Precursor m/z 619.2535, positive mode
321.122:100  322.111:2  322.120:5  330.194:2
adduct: [2M+Na]+
neutral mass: 298.1317
formula: C17H18N2O3
rdbe: 10
instrument: Bruker timsTOF Pro 2
collision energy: 20 eV
ccs: 247.3
